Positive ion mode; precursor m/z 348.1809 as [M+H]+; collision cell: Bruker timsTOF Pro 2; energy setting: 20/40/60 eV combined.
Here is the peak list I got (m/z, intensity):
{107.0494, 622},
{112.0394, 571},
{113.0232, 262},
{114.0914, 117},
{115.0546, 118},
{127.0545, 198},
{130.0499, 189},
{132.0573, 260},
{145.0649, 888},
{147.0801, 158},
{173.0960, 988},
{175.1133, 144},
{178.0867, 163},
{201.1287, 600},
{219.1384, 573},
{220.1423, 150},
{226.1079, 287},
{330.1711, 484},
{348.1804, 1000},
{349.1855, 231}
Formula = C19H25NO5
Smiles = CCOc1ccc(C2(CNC(=O)C3CC3C(=O)O)CCOCC2)cc1
